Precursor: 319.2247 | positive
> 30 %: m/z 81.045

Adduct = [M+H]+
Formula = C16H26N6O
Fragments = 81.045 C4H5N2+
Smiles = CCn1cnnc1C1CN(Cc2cnn(C(C)(C)C)c2)CCO1
Instrument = Bruker timsTOF Pro 2
Collision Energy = 60 eV
Ccs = 179.6
